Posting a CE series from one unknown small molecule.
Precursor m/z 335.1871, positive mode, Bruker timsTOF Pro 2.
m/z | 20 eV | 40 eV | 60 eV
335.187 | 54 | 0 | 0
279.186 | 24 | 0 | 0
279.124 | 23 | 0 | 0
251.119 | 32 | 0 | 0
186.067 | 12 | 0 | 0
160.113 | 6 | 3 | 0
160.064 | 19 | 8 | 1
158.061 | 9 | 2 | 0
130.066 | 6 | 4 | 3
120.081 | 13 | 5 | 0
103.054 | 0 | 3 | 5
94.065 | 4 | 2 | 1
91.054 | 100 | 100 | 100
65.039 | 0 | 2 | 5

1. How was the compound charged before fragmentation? [M+H]+
2. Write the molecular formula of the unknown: C20H22N4O
3. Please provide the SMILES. n1(Cc2ccccc2)cc(C(=O)Nc2ccc(C(C)(C)C)cc2)nn1
